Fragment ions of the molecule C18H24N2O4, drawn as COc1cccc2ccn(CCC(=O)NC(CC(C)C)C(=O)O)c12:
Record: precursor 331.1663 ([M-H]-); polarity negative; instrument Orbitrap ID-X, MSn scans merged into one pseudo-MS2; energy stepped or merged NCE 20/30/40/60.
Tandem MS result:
mz,intensity,formula
131.037,100,C8H5NO-
184.097,47,C9H14NO3-
146.060,44,C9H8NO-
140.107,24,C8H14NO-
130.087,11,C6H12NO2-
331.164,6,C18H23N2O4-
82.066,4,C5H8N-
55.019,2,C3H3O-
138.092,2,C8H12NO-
